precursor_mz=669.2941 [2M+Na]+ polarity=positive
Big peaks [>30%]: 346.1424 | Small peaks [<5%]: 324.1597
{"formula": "C20H21NO3", "precursor_ion": "C40H42N2NaO6+", "fragments": "346.1424 C20H21NNaO3+", "instrument": "Bruker timsTOF Pro 2", "collision_energy": "stepped 20/40/60 eV", "ccs": "239.1"}
